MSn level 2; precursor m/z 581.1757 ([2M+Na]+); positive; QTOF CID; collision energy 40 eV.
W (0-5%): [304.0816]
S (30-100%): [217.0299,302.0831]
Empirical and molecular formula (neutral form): C14H17NO3S. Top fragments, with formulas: 302.0831 C14H17NNaO3S+. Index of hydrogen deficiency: 7. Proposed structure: CC(C(=O)O)N(C)C(=O)C1SCCc2ccccc21.
